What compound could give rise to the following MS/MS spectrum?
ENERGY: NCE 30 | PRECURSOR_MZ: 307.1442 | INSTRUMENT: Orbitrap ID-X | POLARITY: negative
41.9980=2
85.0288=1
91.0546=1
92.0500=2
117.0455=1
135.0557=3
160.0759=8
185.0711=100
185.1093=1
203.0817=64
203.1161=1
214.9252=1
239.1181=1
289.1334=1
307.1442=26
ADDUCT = [M-H]-
FORMULA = C19H20N2O2
GROUPS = amide; benzene ring
SMILES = O=C(NCCc1ccccc1)c1ccccc1NC(=O)C1CC1
